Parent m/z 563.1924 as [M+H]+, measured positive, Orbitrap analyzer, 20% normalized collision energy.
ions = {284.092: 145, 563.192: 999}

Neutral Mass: 562.1852
Formula: C32H26N4O6
Smiles: COc1cc2nccc(Oc3ccc(NC(=O)c4cc5c(n(-c6ccccc6)c4=O)CCCC5=O)nc3)c2cc1OC
